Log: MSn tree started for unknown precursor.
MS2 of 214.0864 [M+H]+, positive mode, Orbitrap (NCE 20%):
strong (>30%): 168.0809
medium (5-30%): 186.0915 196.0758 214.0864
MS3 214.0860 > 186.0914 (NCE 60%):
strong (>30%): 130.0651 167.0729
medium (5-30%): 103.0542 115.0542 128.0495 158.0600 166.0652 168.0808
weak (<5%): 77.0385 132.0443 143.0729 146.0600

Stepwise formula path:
C13H12NO2+ -(CO)-> C12H12NO+
FORMULA	C13H11NO2
SMILES	O=C(O)c1nc2ccccc2cc1C1CC1
NAME	3-Cyclopropylquinoline-2-carboxylic acid
